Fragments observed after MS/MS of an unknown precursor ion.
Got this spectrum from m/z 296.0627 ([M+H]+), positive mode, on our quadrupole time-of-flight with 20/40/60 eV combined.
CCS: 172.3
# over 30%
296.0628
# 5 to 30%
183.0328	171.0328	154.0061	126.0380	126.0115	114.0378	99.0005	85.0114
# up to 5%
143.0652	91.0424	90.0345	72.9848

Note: [M+H]+ assumed; M = 296.0627 - 1.0073 = 295.0554 Da.
My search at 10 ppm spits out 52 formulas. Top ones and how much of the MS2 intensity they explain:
C8H11F2N5O3S +1.2 ppm, 100%
C13H14ClN3OS +2.8 ppm, 100%
C12H14N3O2PS +3.4 ppm, 100%
C11H10FN5O2S +5.1 ppm, 100%
Both C13H14ClN3OS and C8H11F2N5O3S account for the product ions equally. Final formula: C13H14ClN3OS (+2.8 ppm, RDBE 8).
Fragment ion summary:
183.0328 C8H8ClN2O+, loss of C5H7NS
171.0328 C7H8ClN2O+, loss of C6H7NS
154.0061 C7H5ClNO+, loss of C6H10N2S
126.0380 C6H8NS+, loss of C7H7ClN2O
114.0378 C5H8NS+, loss of C8H7ClN2O
91.0424 C6H5N+, loss of C7H10ClN2OS
Explained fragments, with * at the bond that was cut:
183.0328 *CNC(=O)c1cncc(Cl)c1C
171.0328 *NC(=O)c1cncc(Cl)c1C
154.0061 *C(=O)c1cncc(Cl)c1C
126.0380 *Cc1sc(C)nc1C
This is 5-chloro-N-[(2,4-dimethyl-1,3-thiazol-5-yl)methyl]-4-methylpyridine-3-carboxamide (C13H14ClN3OS): Cc1nc(C)c(CNC(=O)c2cncc(Cl)c2C)s1
